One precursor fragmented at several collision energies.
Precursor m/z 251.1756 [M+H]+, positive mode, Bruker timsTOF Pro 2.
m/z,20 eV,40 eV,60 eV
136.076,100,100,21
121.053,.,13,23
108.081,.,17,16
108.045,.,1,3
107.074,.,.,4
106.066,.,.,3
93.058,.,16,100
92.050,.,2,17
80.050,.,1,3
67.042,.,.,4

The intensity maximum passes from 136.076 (C8H10NO+) at low energy to 93.058 (C6H7N+) at high energy.
Major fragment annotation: 136.076 C8H10NO+, 121.053 C7H7NO+, 108.081 C7H10N+, 93.058 C6H7N+, 92.050 C6H6N+
Molecular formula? C14H22N2O2
Predicted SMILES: CCc1c(C(=O)NC2CCC2COC)ccn1C
